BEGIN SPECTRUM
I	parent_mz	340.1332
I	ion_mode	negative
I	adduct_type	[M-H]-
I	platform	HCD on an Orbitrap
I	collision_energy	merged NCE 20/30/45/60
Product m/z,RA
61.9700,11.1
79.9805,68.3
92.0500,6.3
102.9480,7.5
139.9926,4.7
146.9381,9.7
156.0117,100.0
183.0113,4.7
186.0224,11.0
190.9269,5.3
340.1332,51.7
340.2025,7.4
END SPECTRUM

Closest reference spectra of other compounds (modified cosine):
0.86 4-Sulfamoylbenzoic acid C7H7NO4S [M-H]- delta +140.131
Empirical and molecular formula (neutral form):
C15H23N3O4S
What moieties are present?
amide; methoxy; tertiary amine; sulfonamide; benzene ring; pyrrolidine
Exam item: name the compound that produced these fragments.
Levosulpiride
Report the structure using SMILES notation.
CCN1CCCC1CNC(=O)c1cc(S(N)(=O)=O)ccc1OC
